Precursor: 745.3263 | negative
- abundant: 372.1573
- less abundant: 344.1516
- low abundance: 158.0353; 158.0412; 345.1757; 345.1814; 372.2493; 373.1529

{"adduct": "[2M-H]-", "formula": "C20H19N7O", "smiles": "Cc1nn(Cc2ccccc2)c(C)c1C(=O)Nc1cccc(-n2cnnn2)c1", "instrument": "Bruker timsTOF Pro 2", "collision_energy": "40 eV", "ccs": "269.1"}
